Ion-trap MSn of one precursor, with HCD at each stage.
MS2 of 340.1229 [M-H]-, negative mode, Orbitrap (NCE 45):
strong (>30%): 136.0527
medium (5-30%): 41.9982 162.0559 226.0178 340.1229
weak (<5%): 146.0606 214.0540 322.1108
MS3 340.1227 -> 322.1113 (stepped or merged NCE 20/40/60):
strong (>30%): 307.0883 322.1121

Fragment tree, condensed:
C16H22NO5S- -(H2O)-> C16H20NO4S-
MolecularFormula: C16H23NO5S
Deduced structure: COc1ccc(S(=O)(=O)NC(=O)C2CCCOCC2)c(C)c1C
